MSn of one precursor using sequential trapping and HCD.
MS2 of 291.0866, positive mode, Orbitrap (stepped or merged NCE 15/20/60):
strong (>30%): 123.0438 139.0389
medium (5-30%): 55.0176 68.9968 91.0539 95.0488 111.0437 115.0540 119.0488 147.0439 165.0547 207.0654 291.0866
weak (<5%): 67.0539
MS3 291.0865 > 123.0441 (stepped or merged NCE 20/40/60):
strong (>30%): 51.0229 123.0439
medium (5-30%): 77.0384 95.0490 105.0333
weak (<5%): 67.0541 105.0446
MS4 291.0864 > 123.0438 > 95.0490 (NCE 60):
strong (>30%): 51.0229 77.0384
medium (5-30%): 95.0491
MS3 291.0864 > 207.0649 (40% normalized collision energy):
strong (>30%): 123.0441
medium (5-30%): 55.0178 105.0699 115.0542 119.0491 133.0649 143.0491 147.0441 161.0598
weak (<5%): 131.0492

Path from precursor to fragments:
C15H15O6+ -(C8H8O4)-> C7H7O2+ -(CO)-> C6H7O+
adduct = [M+H]+
formula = C15H14O6
class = Flavonoids / Flavans
np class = Shikimates and Phenylpropanoids / Flavonoids / Flavan-3-ols
smiles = C1(c2ccc(O)c(O)c2)Oc2cc(O)cc(O)c2CC1O
name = (+)-catechin
